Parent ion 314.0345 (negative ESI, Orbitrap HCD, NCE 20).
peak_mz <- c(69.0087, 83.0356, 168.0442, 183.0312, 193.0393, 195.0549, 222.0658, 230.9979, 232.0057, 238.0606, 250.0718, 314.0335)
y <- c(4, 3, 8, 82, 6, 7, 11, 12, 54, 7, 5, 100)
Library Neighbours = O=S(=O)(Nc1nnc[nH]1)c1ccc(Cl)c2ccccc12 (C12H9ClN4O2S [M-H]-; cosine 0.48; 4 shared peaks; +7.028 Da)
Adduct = [M-H]-
Neutral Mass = 315.0426
Candidate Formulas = C8H15ClF4NO3P (+1.1 ppm), C13H9N5O3S (-2.6 ppm), C12H17Cl2F2NS (-2.9 ppm), C13H6F5N3O (-4.2 ppm), C13H6FN5O4 (+4.4 ppm); 32 CHNOPSFCl formulas within 5 ppm
Formula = C13H9N5O3S
Fragments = 232.0057 C11H6NO3S-
Name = 2-oxo-N-(1H-1,2,4-triazol-5-yl)-1,2-dihydrobenzo[cd]indole-6-sulfonamide
Smiles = c1cc2c3c(cccc3c1S(=O)(=O)Nc1ncn[nH]1)C(=O)N2
